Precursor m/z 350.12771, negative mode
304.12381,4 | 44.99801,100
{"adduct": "[M+HCOO]-", "formula": "C13H23NO5S", "fragments": "304.12381 C13H22NO5S-, 44.99801 CHO2-", "groups": "ester, amide, sulfone, methoxy", "smiles": "COC(=O)C1(CNC(=O)CC(C)(C)C)CC1S(C)(=O)=O", "instrument": "Orbitrap ID-X", "collision_energy": "15% (normalized)"}
